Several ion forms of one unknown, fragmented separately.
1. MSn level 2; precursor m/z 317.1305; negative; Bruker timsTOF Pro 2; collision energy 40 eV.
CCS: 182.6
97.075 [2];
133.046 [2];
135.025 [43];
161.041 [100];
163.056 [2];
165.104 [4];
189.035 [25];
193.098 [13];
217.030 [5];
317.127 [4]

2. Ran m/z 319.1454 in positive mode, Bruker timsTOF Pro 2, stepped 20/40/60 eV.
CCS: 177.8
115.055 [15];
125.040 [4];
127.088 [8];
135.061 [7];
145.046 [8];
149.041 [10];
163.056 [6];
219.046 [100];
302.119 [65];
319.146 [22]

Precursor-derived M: 318.1378 from 317.1305 as [M-H]-, 318.1381 from 319.1454 as [M+H]+.
1. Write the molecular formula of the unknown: C17H19FN2O3
2. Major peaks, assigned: from the [M-H]- precursor, 217.030 C12H6FO3-; 193.098 C10H13N2O2-; 161.041 C10H6FO-
3. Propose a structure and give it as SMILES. NC1CCCN(C(=O)c2ccc(COc3ccc(F)cc3)o2)C1
